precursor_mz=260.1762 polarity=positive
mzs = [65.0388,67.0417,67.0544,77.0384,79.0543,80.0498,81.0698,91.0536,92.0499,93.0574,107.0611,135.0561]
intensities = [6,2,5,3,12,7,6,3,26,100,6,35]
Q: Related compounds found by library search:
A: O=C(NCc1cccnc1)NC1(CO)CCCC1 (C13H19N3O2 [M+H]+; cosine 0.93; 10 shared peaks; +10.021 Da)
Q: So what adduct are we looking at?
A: [M+H-H2O]+
Q: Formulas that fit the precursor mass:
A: C8H23N9S (-0.8 ppm), C15H23N3O2 (+1.7 ppm), C13H28NO3P (-4.3 ppm), C10H24ClN7 (+4.8 ppm), C14H28ClNO2 (-4.9 ppm); 7 CHNOPSFCl formulas within 10 ppm
Q: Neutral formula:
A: C15H23N3O2
Q: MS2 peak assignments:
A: 135.0561 C7H7N2O+; 93.0574 C6H7N+; 92.0499 C6H6N+; 80.0498 C5H6N+; 79.0543 C6H7+
Q: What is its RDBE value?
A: 6
Q: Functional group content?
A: alcohol, urea, pyridine
Q: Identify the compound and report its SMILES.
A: C(NC(=O)NCC1(C(O)C(C)C)CC1)c1cccnc1
Q: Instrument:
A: Bruker timsTOF Pro 2
Q: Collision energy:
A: 60 eV
Q: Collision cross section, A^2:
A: 162.6
